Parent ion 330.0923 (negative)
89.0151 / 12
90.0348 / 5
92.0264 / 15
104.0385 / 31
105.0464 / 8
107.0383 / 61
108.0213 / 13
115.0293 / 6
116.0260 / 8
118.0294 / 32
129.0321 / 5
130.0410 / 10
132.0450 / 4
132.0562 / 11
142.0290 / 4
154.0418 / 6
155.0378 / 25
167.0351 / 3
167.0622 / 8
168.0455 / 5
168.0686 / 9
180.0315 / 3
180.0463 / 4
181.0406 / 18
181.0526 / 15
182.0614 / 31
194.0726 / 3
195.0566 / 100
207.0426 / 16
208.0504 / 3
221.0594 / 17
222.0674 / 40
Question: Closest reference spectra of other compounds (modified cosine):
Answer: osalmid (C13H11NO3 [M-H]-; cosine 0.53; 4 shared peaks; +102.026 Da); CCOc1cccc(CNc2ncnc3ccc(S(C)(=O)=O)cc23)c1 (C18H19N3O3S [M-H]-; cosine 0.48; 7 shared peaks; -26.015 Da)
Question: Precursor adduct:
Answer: [M-H]-
Question: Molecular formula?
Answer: C16H17N3O3S
Question: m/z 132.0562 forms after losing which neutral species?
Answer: C9H10O3S
Question: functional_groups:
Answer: nitrile, sulfonamide, benzene ring, pyridine
Question: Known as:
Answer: N-(4-cyano-6-methylpyridin-2-yl)-4-(propan-2-yloxy)benzene-1-sulfonamide
Question: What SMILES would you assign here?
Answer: Cc1cc(C#N)cc(NS(=O)(=O)c2ccc(OC(C)C)cc2)n1
Question: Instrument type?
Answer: Bruker timsTOF Pro 2
Question: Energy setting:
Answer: 60 eV
Question: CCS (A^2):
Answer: 181.2
